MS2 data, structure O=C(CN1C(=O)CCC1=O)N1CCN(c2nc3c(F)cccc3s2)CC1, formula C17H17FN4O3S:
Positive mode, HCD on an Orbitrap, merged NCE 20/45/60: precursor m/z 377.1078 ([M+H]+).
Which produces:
# above 30% of base peak
377.108 [C17H18FN4O3S+]	112.039 [C5H6NO2+]	84.044 [C4H6NO+]	238.081 [C11H13FN3S+]
# 5-30%
195.039 [C9H8FN2S+]	130.050	70.065 [C4H8N+]
# below 5%
183.076 [C8H11N2O3+]	56.049 [C3H6N+]	209.092 [C10H13N2O3+]	140.034 [C6H6NO3+]
